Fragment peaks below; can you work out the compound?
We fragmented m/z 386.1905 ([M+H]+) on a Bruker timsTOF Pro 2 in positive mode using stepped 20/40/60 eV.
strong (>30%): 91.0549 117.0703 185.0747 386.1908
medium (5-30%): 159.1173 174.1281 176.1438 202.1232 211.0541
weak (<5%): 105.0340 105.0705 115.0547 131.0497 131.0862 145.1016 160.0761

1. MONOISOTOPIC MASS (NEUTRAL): 385.1824
2. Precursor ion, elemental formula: C21H28N3O2S+
3. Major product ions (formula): 185.0747 C8H13N2OS+, 117.0703 C9H9+, 91.0549 C7H7+
4. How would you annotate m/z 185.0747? C8H13N2OS+
5. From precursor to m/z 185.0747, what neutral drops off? C13H15NO
6. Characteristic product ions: 91.0549 = benzyl/tropylium
7. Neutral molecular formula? C21H27N3O2S
8. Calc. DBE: 10
9. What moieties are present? urea; benzene ring; pyrrolidine; thiazole
10. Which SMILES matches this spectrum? CC1(C)CC(c2ccccc2)N(C(=O)Nc2ncc(C3CCOCC3)s2)C1
11. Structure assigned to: 4,4-dimethyl-N-[5-(oxan-4-yl)-1,3-thiazol-2-yl]-2-phenylpyrrolidine-1-carboxamide
